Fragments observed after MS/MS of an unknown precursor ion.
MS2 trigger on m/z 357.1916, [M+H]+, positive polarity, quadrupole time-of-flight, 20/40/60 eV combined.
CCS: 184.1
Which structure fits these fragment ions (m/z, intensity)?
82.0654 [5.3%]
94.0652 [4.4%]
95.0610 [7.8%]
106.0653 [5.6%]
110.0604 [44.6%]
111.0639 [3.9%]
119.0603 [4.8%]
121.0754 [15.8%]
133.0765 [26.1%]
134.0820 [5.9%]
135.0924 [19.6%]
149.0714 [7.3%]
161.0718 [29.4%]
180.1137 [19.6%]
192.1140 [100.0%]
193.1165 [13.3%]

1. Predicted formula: C19H24N4O3
2. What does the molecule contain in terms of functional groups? amide; lactam; benzene ring; pyrazole
3. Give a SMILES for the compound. C1(CNC(=O)COc2ccc(C)cc2)CC(=O)N(C)C1c1cnn(C)c1
4. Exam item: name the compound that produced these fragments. N-{[(2R,3S)-1-methyl-2-(1-methyl-1H-pyrazol-4-yl)-5-oxopyrrolidin-3-yl]methyl}-2-(4-methylphenoxy)acetamide
